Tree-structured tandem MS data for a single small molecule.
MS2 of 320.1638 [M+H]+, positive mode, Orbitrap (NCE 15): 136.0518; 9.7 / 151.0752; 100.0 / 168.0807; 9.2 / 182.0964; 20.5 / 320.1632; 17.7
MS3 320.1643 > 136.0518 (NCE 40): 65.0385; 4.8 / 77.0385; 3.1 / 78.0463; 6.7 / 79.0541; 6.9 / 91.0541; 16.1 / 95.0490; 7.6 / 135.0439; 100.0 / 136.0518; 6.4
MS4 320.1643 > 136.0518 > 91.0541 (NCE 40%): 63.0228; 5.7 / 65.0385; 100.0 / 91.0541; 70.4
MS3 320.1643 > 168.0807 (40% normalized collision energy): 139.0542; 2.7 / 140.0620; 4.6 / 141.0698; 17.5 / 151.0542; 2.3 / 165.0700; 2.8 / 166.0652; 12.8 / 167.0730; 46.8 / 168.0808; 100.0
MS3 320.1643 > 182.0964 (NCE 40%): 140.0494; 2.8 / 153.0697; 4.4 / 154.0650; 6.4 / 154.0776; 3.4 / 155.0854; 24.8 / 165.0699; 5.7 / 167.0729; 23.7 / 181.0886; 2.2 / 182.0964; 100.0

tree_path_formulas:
C21H22NO2+ -(C13H14N)-> C8H8O2+ -(CHO2)-> C7H7+
C21H22NO2+ -(C9H12O2)-> C12H10N+
C21H22NO2+ -(C8H10O2)-> C13H12N+
Q: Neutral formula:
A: C21H21NO2
Q: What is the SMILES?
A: COc1cccc(CNc2ccc3c4c(cccc24)CC3)c1OC
